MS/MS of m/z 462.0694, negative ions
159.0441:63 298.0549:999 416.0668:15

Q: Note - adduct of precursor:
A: [M+HCOO]-
Q: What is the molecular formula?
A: C20H19NO5S2
Q: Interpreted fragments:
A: 298.0549 C16H12NO3S-; 159.0441 C10H7O2-
Q: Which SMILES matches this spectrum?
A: Cc1ccc2c(=O)cc(C(=O)N(Cc3cccs3)C3CCS(=O)(=O)C3)oc2c1
Q: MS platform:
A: Bruker timsTOF Pro 2
Q: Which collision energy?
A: 20 eV
Q: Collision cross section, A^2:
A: 202.3
